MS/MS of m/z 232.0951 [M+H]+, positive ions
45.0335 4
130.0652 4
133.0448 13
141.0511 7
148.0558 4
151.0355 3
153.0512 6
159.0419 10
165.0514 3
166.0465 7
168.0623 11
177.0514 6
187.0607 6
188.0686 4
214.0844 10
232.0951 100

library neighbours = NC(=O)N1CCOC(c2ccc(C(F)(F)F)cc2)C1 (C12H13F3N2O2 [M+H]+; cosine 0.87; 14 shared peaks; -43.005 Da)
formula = C11H12F3NO
smiles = FC(F)(F)c1cccc(C2CNCCO2)c1
name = Flumexadol
instrument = Orbitrap ID-X
collision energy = merged NCE 20/45/60
